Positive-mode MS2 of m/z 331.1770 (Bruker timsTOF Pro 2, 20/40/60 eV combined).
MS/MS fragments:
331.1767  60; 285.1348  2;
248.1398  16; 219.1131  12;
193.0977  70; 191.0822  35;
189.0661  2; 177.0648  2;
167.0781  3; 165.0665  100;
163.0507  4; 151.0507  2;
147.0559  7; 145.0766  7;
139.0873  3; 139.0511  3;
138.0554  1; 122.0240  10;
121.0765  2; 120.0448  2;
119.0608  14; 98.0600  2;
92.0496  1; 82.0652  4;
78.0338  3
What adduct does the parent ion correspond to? [M+H]+
Formula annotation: C17H22N4O3
Which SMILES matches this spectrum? CCOC(=O)c1ccc(N2CCN(Cc3cc(C)on3)CC2)nc1
Give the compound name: ethyl 6-{4-[(5-methyl-1,2-oxazol-3-yl)methyl]piperazin-1-yl}pyridine-3-carboxylate
